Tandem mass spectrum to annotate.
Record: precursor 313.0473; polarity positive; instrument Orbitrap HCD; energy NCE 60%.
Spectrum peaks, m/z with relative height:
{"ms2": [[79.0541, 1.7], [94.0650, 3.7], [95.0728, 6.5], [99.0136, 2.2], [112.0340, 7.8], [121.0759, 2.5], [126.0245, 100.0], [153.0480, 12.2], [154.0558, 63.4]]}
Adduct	[M+H]+
Formula	C13H13FN2O2S2
Groups	aniline nitrogen, sulfonamide, benzene ring, thiazole, aryl fluoride
Name	4-fluoro-N-(4,5,6,7-tetrahydro-1,3-benzothiazol-2-yl)benzenesulfonamide
Smiles	O=S(=O)(Nc1nc2c(s1)CCCC2)c1ccc(F)cc1
